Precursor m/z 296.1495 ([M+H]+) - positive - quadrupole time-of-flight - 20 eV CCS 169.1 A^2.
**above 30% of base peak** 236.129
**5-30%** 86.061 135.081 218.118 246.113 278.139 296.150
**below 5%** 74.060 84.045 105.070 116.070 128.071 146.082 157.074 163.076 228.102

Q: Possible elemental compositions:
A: C15H21NO5 (+0.8 ppm), C13H23F2NO2S (+1.6 ppm), C10H22ClN5O3 (+3.7 ppm), C16H22FNOS (+5.5 ppm), C15H22ClN3O (-9.9 ppm); 20 CHNOPSFCl formulas within 10 ppm
Q: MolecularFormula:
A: C15H21NO5
Q: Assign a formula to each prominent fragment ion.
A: 278.139 C15H20NO4+, 236.129 C13H18NO3+, 218.118 C13H16NO2+, 135.081 C9H11O+, 86.061 C4H8NO+
Q: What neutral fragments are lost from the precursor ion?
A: H2O (water) to 278.139
Q: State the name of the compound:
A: methyl 3-[2-(2,5-dimethylphenoxy)acetamido]-2-hydroxy-2-methylpropanoate
Q: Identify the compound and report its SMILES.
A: COC(=O)C(C)(O)CNC(=O)COc1cc(C)ccc1C
